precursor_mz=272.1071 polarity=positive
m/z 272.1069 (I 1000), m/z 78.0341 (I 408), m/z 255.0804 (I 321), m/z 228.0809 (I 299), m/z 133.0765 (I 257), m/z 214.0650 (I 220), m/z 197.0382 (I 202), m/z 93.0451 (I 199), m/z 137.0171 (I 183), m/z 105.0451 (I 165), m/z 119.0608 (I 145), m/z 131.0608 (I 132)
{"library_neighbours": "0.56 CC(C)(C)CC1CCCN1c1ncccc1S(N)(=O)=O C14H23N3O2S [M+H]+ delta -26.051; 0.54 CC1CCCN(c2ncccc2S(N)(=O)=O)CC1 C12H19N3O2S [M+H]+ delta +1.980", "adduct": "[M+H]+", "neutral_mass": "271.0991", "formula": "C11H17N3O3S", "fragments": "255.0804 C11H15N2O3S+; 228.0809 C9H14N3O2S+; 214.0650 C8H12N3O2S+; 133.0765 C8H9N2+; 78.0341 C5H4N+", "smiles": "CC1CN(c2ncccc2S(N)(=O)=O)CCCO1", "name": "2-(2-methyl-1,4-oxazepan-4-yl)pyridine-3-sulfonamide", "instrument": "Bruker timsTOF Pro 2", "collision_energy": "stepped 20/40/60 eV", "ccs": "154.2"}
